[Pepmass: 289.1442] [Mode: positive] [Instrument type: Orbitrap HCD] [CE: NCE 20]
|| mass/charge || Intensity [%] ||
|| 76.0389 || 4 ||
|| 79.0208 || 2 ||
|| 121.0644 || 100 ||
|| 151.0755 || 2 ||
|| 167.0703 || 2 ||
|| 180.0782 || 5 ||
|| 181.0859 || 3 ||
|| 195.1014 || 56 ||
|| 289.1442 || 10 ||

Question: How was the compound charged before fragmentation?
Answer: [M+H]+
Question: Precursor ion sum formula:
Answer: C17H21O4+
Question: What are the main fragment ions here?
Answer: 195.1014 C11H15O3+, 180.0782 C10H12O3+, 121.0644 C8H9O+
Question: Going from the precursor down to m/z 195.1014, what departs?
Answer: C6H6O
Question: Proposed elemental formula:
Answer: C17H20O4
Question: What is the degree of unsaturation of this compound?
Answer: 8
Question: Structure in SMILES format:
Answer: COc1cc(CCc2ccccc2O)cc(OC)c1OC
Question: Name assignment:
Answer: Batatasin V
